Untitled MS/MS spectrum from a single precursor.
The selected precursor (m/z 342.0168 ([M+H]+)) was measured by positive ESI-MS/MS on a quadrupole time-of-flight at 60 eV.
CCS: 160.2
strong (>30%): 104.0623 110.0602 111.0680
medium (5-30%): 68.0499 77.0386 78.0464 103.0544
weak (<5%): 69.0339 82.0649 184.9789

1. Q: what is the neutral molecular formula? C14H16BrNO2S
2. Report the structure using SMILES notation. Cc1nc(CS(=O)C(C)c2cccc(Br)c2)oc1C
